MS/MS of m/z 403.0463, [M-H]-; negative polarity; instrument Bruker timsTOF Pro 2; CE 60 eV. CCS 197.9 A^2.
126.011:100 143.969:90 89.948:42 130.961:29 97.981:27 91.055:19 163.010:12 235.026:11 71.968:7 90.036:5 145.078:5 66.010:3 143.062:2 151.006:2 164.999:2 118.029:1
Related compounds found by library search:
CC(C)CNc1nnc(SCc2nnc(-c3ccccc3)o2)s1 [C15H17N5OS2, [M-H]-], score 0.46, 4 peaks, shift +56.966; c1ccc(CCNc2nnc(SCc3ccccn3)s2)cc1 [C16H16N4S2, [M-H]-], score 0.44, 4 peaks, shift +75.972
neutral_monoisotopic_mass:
404.0532
Candidate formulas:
C18H17ClN4OS2 (+0.9 ppm), C10H21ClF3N2O5PS (-3.4 ppm), C17H14Cl2N6O2 (-4.8 ppm); 259 CHNOPSFCl formulas within 10 ppm
Give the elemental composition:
C18H17ClN4OS2
Functional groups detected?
amide, thioether, benzene ring, aryl chloride
Translate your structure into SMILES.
O=C(CSc1nnc(NCCc2ccccc2)s1)Nc1ccccc1Cl
Identity:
N-(2-chlorophenyl)-2-({5-[(2-phenylethyl)amino]-1,3,4-thiadiazol-2-yl}sulfanyl)acetamide
